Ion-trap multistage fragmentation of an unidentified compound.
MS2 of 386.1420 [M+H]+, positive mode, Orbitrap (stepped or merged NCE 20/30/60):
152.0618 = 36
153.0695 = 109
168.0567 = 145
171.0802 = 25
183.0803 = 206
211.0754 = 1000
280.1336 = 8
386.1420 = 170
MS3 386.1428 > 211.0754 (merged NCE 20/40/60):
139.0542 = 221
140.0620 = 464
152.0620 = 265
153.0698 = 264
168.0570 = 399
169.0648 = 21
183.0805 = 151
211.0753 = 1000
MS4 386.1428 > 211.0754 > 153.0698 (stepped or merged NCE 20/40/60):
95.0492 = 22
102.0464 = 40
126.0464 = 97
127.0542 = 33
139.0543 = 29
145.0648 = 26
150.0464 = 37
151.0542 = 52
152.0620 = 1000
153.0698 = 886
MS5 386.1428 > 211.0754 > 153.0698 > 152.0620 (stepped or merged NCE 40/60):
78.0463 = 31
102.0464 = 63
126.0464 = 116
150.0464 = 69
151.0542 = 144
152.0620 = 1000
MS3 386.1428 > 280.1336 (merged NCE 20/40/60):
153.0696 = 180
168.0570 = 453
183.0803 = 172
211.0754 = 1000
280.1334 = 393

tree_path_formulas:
C21H24NO4S+ -(C7H13NO2S)-> C14H11O2+ -(C2H2O2)-> C12H9+ -(H)-> C12H8+
C21H24NO4S+ -(C3H6O2S)-> C18H18NO2+
FORMULA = C21H23NO4S
SMILES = N1(C(=O)c2ccc(-c3cccc(OC)c3)cc2)CCC(SCC(=O)OC)C1
